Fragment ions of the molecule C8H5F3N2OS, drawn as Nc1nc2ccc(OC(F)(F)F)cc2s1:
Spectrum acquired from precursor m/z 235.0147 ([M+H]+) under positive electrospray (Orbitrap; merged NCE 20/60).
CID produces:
| m/z | rel. int. | ion |
|---|---|---|
| 122.0059 | 6 | C6H4NS+ |
| 138.0247 | 17 | C6H6N2S+ |
| 150.0248 | 9 | C7H6N2S+ |
| 164.0320 | 8 |  |
| 166.0198 | 20 | C7H6N2OS+ |
| 192.9933 | 6 |  |
| 208.0043 | 6 |  |
| 235.0151 | 100 | C8H6F3N2OS+ |
